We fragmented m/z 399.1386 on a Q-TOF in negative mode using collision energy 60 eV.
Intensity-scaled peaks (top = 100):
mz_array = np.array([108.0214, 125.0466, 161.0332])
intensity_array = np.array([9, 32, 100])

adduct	[M+HCOO]-
formula	C15H17F3N6O
fragments	161.0332 C6H4F3N2-; 125.0466 C4H5N4O-
name	5-amino-1-{1-[2-(trifluoromethyl)pyridin-4-yl]piperidin-4-yl}-1H-imidazole-4-carboxamide
smiles	NC(=O)c1ncn(C2CCN(c3ccnc(C(F)(F)F)c3)CC2)c1N
